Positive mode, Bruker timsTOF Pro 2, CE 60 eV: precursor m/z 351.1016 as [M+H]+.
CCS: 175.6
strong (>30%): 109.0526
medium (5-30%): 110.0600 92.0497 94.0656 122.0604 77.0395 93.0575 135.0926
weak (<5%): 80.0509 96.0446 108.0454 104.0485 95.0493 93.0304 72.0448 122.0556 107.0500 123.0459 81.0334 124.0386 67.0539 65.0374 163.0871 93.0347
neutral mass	350.0936
precursor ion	C16H19N2O5S+
fragments	110.0600 C6H8NO+; 109.0526 C6H7NO+; 92.0497 C6H6N+
diagnostic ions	77.0395 = phenyl
formula	C16H18N2O5S
rdbe	9
groups	amide, phenol, aniline nitrogen, sulfonamide, benzene ring
smiles	Cc1ccc(O)c(S(=O)(=O)Nc2cccc(OCC(=O)NC)c2)c1
